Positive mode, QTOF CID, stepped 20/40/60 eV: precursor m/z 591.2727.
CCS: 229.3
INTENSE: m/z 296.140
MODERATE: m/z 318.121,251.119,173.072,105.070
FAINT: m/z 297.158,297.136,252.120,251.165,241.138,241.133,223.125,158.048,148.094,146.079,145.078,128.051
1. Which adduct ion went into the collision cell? [2M+H]+
2. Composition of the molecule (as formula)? C17H17N3O2
3. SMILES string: Cc1ccc(Cc2noc(-c3noc4c3CCCC4)n2)cc1
